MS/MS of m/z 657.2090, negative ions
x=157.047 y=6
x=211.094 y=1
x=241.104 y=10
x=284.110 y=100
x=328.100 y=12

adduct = [2M-H]-
formula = C15H17F2NO5
precursor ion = C30H33F4N2O10-
fragments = 328.100 C15H16F2NO5-, 284.110 C14H16F2NO3-
smiles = O=C(O)CC(=O)NC1(c2ccc(OC(F)F)cc2)CCOCC1
name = 2-({4-[4-(difluoromethoxy)phenyl]oxan-4-yl}carbamoyl)acetic acid
instrument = Bruker timsTOF Pro 2
collision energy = 40 eV
ccs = 234.9
